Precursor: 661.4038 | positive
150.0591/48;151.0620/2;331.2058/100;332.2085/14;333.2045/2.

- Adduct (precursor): [2M+H]+
- Mass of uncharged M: 330.1977
- MolecularFormula: C16H30N2O3S
- Annotated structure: CC(C)C1CCC(CNC(=O)N2CCC(S(C)(=O)=O)C2)CC1
- Which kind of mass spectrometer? Bruker timsTOF Pro 2
- Which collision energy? 20/40/60 eV combined
- CCS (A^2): 262.0
